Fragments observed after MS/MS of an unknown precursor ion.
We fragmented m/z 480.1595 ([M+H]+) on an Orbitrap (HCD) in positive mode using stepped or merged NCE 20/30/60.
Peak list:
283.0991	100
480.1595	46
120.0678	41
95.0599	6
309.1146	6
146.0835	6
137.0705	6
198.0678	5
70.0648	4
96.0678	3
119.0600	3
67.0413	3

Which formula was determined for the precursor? C25H24ClFN5O2+
Annotate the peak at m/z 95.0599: C5H7N2+
Neutral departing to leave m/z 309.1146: C8H10ClNO
Provide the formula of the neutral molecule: C25H23ClFN5O2
How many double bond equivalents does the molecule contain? 16
Q: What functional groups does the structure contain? tertiary amine, aniline nitrogen, benzene ring, pyridine, piperazine, aryl fluoride, aryl chloride
Annotated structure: Fc1cccc(-c2noc(-c3ccc(N4CCN(CCOc5ccc(Cl)cc5)CC4)nc3)n2)c1
Compound: 1-[2-(4-chlorophenoxy)ethyl]-4-{5-[3-(3-fluorophenyl)-1,2,4-oxadiazol-5-yl]pyridin-2-yl}piperazine
